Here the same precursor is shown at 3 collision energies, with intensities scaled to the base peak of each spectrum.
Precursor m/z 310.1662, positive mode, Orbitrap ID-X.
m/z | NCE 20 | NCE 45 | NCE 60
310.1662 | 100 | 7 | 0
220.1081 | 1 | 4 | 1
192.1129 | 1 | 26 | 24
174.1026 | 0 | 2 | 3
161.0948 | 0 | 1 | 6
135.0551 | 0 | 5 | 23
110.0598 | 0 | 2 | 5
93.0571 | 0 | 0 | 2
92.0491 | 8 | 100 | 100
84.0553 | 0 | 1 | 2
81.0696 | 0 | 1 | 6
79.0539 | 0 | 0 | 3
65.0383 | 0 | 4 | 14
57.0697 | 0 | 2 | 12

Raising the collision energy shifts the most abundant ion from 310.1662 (C17H20N5O+) to 92.0491 (C6H6N+).
Question: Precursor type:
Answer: [M+H]+
Question: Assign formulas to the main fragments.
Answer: 135.0551 C7H7N2O+; 92.0491 C6H6N+; 57.0697 C4H9+
Question: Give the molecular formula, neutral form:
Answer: C17H19N5O
Question: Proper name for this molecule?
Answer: 7-TERT-BUTYL-N-[(PYRIDIN-3-YL)METHYL]PYRAZOLO[1,5-A]PYRIMIDINE-5-CARBOXAMIDE
Question: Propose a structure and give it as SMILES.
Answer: CC(C)(C)c1cc(C(=O)NCc2cccnc2)nc2ccnn12
